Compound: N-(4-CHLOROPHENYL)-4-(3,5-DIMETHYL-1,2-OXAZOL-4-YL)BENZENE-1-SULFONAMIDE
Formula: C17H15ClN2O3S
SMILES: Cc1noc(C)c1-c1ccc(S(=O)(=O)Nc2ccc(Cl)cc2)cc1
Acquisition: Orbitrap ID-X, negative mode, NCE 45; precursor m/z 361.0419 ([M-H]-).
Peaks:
# +++ (over 30%)
125.0031, 126.0109 [C6H5ClN-], 171.0682, 172.0759 [C11H10NO-], 228.0576, 282.0556, 320.0144
# ++ (5 to 30%)
218.0840, 246.0788, 254.0605, 292.0198, 361.0411 [C17H14ClN2O3S-]
